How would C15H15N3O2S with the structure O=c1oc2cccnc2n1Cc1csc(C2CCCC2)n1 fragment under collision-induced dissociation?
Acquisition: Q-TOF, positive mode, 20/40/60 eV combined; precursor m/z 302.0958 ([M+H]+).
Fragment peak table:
166.069 : 100
70.995 : 14
96.081 : 6
302.096 : 6
168.065 : 5
98.007 : 3
69.070 : 2
CCS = 166.2
